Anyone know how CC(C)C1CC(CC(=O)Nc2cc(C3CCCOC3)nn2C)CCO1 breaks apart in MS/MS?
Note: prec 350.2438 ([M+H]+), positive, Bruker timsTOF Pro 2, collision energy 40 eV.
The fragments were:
30-100%: 182.1296 [C9H16N3O+] | 5-30%: 110.0718 [C5H8N3+] 152.1189 [C8H14N3+] 164.1188 [C9H14N3+] 208.1087 [C10H14N3O2+] 332.2333 [C19H30N3O2+] 350.2443 [C19H32N3O3+] | 0-5%: 98.0715 [C4H8N3+] 107.0858 [C8H11+] 109.1018 [C8H13+] 112.0876 [C5H10N3+] 125.0967 [C8H13O+] 136.0877 [C7H10N3+] 147.0928 [C9H11N2+] 190.0984 [C10H12N3O+]
Collision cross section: 198.2
